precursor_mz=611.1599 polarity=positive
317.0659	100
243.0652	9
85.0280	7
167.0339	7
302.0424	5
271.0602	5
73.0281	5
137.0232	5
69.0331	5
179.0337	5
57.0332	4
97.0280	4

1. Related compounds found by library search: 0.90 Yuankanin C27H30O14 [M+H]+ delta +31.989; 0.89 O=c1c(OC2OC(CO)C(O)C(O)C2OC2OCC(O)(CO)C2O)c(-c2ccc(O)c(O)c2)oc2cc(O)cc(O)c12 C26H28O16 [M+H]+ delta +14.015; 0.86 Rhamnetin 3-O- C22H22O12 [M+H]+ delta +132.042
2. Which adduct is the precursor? [M+H]+
3. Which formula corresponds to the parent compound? C27H30O16
4. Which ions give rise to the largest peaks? 317.0659 C16H13O7+; 243.0652 C14H11O4+; 85.0280 C4H5O2+
5. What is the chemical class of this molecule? Flavonoid glycosides
6. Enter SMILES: COc1cc(O)c2c(=O)c(OC3OC(CO)C(O)C(O)C3OC3OCC(O)C(O)C3O)c(-c3ccc(O)c(O)c3)oc2c1
7. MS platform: Orbitrap ID-X
8. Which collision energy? NCE 60%
